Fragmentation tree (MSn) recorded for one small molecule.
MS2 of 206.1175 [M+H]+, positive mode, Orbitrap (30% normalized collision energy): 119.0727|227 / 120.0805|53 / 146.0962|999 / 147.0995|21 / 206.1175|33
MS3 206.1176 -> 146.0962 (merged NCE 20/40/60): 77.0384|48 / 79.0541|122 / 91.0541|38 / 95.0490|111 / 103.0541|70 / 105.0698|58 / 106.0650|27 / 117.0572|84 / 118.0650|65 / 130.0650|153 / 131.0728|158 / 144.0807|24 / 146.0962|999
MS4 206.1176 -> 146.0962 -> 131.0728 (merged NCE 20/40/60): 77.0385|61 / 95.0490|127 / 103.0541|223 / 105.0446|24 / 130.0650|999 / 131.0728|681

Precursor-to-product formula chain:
C12H16NO2+ -(C2H4O2)-> C10H12N+ -(CH3)-> C9H9N+
- State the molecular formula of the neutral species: C12H15NO2
- Report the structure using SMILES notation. CC(CC(=O)O)N1CCc2ccccc21
